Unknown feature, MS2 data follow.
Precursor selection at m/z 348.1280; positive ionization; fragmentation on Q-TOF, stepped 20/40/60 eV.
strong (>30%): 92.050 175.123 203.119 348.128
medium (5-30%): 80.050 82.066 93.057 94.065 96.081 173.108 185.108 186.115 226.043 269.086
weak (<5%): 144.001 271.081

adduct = [M+H]+
neutral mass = 347.1201
precursor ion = C18H20ClFN3O+
fragments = 269.086 C13H15ClFN2O+, 203.119 C12H15N2O+, 175.123 C11H15N2+, 93.057 C6H7N+, 92.050 C6H6N+
formula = C18H19ClFN3O
rdbe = 10
groups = amide, tertiary amine, benzene ring, pyridine, piperidine, aryl fluoride, aryl chloride
smiles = C1(C(=O)Nc2ccc(F)c(Cl)c2)CCN(Cc2ccncc2)CC1
